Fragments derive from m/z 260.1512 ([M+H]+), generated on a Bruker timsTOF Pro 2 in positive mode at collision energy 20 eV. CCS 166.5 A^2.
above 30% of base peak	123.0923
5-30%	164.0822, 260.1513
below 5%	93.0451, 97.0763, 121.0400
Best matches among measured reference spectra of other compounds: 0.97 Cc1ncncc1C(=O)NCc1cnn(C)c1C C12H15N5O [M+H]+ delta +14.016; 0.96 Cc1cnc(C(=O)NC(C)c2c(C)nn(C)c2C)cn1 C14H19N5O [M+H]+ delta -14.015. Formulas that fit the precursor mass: C13H17N5O (+2.4 ppm), C13H25NS2 (+4.2 ppm), C12H22ClN3O (-4.7 ppm); 8 CHNOPSFCl formulas within 10 ppm. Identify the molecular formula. C13H17N5O. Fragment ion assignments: 164.0822 C8H10N3O+; 123.0923 C7H11N2+; 121.0400 C6H5N2O+; 97.0763 C5H9N2+. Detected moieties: amide; pyrazole. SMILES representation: Cc1cnc(C(=O)NC(C)c2cnn(C)c2C)cn1.
